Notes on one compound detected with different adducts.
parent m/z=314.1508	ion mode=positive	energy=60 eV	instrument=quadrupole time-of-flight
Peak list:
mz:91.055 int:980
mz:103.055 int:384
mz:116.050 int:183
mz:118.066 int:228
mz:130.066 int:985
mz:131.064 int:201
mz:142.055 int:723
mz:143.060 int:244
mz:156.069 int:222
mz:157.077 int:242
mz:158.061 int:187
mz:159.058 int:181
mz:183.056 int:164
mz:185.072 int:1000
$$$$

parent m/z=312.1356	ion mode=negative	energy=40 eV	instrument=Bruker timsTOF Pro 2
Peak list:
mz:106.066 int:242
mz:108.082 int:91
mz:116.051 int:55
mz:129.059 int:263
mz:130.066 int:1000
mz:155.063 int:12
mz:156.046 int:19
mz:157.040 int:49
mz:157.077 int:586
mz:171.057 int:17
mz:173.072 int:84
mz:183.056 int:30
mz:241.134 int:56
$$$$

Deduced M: 313.1435 from 314.1508 as [M+H]+; 313.1429 from 312.1356 as [M-H]-.
{"formula": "C17H19N3O3", "fragments": "from the [M+H]+ precursor, 185.072 C11H9N2O+, 157.077 C10H9N2+, 156.069 C10H8N2+, 142.055 C9H6N2+, 91.055 C7H7+", "smiles": "C(C)(NC(=O)c1cnn(-c2ccccc2C)c1)(C(=O)O)C1CC1", "name": "2-cyclopropyl-2-{[1-(2-methylphenyl)-1H-pyrazol-4-yl]formamido}propanoic acid"}
